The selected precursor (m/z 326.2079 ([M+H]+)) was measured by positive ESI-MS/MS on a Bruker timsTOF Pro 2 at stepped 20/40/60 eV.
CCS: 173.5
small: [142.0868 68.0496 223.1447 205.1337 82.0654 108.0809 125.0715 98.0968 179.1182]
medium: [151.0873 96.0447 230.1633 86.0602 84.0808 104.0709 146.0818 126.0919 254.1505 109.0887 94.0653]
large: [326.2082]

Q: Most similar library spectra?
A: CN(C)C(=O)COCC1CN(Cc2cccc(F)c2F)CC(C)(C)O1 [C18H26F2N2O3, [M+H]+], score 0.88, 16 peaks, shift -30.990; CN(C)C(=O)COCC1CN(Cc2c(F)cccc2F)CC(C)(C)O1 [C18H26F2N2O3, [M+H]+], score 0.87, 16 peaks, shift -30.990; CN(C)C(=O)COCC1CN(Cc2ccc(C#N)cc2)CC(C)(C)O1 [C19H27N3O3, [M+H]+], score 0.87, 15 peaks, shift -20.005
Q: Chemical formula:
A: C16H27N3O4
Q: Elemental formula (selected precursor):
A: C16H28N3O4+
Q: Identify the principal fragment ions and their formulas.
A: 151.0873 C8H11N2O+, 96.0447 C5H6NO+, 86.0602 C4H8NO+
Q: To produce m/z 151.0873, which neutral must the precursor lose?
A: C8H17NO3
Q: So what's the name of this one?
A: 2-({6,6-dimethyl-4-[(3-methyl-1,2-oxazol-5-yl)methyl]morpholin-2-yl}methoxy)-N,N-dimethylacetamide
Q: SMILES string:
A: Cc1cc(CN2CC(COCC(=O)N(C)C)OC(C)(C)C2)on1
